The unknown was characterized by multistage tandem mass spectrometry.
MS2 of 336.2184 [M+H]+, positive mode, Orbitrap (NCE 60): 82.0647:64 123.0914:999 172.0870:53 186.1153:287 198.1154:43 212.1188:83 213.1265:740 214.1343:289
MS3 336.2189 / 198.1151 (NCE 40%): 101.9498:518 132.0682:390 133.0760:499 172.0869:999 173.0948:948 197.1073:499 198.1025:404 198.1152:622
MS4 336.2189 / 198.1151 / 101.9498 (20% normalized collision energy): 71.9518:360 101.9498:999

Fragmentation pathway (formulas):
C20H26N5+, minus C7H12N3 gives C13H14N2+
Q: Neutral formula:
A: C20H25N5
Q: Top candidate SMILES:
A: N(c1ccc(-c2cn3c(n2)CCCC3)cc1)C(C)c1cc(C)n(C)n1
